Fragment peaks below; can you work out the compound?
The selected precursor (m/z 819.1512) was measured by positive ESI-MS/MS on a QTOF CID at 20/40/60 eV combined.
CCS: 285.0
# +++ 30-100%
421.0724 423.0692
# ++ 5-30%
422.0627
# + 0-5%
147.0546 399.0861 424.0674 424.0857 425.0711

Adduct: [2M+Na]+
Give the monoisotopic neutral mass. 398.0816
Write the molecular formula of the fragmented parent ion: C32H38Cl2N8NaO8S2+
Chemical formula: C16H19ClN4O4S
Count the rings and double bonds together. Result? 9
functional_groups: amide; tertiary amine; sulfonamide; benzene ring; piperazine; aryl chloride
Enter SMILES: Cc1cc(NC(=O)CN2CCN(S(=O)(=O)c3ccccc3Cl)CC2)no1
Identify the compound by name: 2-[4-(2-chlorobenzenesulfonyl)piperazin-1-yl]-N-(5-methyl-1,2-oxazol-3-yl)acetamide
